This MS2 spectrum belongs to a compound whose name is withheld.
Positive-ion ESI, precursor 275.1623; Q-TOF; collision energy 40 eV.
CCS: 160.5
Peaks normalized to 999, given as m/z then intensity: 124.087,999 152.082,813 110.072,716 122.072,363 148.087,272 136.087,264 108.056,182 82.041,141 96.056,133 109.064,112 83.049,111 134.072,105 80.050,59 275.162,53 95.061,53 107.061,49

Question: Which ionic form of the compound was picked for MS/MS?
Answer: [M+H]+
Question: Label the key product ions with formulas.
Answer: 152.082 C7H10N3O+; 148.087 C8H10N3+; 136.087 C7H10N3+; 124.087 C6H10N3+; 122.072 C6H8N3+; 110.072 C5H8N3+; 108.056 C5H6N3+; 82.041 C3H4N3+
Question: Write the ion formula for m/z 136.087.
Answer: C7H10N3+
Question: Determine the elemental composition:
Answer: C13H18N6O
Question: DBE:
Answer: 8
Question: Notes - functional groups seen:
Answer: aniline nitrogen; pyrimidine
Question: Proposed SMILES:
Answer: Cc1ccnc(N(C)CC2OCCC2c2ncn[nH]2)n1
